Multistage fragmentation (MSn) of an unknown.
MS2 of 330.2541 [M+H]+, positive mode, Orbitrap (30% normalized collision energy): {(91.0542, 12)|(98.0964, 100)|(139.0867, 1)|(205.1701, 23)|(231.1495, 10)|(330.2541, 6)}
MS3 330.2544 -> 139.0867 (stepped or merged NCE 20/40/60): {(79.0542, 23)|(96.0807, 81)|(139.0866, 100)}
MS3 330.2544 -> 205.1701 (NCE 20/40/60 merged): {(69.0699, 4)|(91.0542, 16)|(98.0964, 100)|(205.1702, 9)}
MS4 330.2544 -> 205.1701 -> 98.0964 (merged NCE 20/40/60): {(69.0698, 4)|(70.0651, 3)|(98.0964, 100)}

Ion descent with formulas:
C20H32N3O+ -(C13H21N)-> C7H11N2O+
C20H32N3O+ -(C7H11NO)-> C13H21N2+ -(C7H9N)-> C6H12N+
Question: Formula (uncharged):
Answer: C20H31N3O
Question: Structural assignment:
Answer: O=C(NC1CCCCC1)N(Cc1ccccc1)CC1CCNCC1
